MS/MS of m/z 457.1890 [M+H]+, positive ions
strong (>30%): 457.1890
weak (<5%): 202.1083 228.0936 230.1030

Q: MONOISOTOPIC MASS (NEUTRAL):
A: 456.1822
Q: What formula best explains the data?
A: C24H21FN8O
Q: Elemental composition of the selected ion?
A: C24H22FN8O+
Q: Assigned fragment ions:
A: 230.1030 C11H12N5O+
Q: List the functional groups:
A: amide, benzene ring, piperidine, imidazole, aryl fluoride
Q: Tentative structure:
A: O=C(Nc1ccc2nc(-c3cccc(F)c3)[nH]c2c1)C1CCN(c2ccc3nncn3n2)CC1
Q: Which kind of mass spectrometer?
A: Orbitrap ID-X
Q: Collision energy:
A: 20% (normalized)
